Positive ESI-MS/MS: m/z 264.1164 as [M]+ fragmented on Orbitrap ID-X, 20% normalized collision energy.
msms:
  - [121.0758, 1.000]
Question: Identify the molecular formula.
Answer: C13H18N3OS+
Question: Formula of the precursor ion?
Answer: C13H18N3OS+
Question: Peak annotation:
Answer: 121.0758 C7H9N2+
Question: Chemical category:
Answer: Pyridines and derivatives / Aminopyridines and derivatives
Question: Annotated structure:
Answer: Cc1ccc(C[n+]2csc(CCO)c2C)c(N)n1
